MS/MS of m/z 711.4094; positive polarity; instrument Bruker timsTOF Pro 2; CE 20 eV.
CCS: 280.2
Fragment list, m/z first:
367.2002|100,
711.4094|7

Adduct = [2M+Na]+
Formula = C20H28N2O3
Fragments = 367.2002 C20H28N2NaO3+
